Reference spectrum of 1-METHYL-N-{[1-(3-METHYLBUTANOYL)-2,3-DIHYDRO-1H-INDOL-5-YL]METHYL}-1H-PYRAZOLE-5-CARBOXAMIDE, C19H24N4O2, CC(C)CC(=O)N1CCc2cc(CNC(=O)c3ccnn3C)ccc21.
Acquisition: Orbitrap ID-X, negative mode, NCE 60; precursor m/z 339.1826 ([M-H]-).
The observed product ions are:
**big peaks, above 30% of base peak** 54.034; 81.045
**mid-size peaks, 5-30%** 41.998
